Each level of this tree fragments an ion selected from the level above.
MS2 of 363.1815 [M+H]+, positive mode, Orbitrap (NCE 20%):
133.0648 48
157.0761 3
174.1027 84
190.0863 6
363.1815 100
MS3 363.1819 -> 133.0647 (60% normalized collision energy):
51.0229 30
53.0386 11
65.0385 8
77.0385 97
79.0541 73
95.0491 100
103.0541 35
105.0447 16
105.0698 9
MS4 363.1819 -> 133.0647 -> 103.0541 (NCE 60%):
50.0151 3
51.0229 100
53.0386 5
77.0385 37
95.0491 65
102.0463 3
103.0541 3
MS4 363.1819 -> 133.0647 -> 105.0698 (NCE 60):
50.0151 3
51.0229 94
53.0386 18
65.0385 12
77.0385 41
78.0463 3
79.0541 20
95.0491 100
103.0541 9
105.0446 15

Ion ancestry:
C21H23N4O2+ -(C12H14N4O)-> C9H9O+ -(CH2O)-> C8H7+
C21H23N4O2+ -(C12H14N4O)-> C9H9O+ -(CO)-> C8H9+
Q: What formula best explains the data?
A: C21H22N4O2
Q: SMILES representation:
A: Cc1cc(C)cc(C(=O)NCC(=O)NCc2ccccc2-n2ccnc2)c1
